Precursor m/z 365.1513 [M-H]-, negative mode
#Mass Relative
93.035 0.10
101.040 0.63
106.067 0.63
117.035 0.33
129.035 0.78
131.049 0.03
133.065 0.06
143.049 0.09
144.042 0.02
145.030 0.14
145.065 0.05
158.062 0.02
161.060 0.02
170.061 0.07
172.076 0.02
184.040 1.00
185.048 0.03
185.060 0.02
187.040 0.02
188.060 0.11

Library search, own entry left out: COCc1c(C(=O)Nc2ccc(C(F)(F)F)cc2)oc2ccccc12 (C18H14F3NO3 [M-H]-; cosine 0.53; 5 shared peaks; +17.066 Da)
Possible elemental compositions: C15H28Cl2N4O2 (-1.0 ppm), C21H22N2O4 (+1.7 ppm), C15H23N6O3P (+4.5 ppm), C11H20F6N6O (-4.6 ppm), C10H24F2N4O8 (+6.4 ppm); 80 CHNOPSFCl formulas within 10 ppm
What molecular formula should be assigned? C21H22N2O4
What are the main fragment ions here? 188.060 C10H8N2O2-, 184.040 C11H6NO2-, 145.030 C9H5O2-, 143.049 C10H7O-, 129.035 C9H5O-, 117.035 C8H5O-, 106.067 C7H8N-, 101.040 C8H5-
Determine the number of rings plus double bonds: 12
Present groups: amide, methoxy, benzene ring, furan
Proposed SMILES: COCc1c(C(=O)N(C)CC(=O)Nc2ccc(C)cc2)oc2ccccc12
Compound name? 2-{1-[3-(methoxymethyl)-1-benzofuran-2-yl]-N-methylformamido}-N-(4-methylphenyl)acetamide
Instrument: Bruker timsTOF Pro 2
Which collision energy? 60 eV
Collision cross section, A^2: 192.7
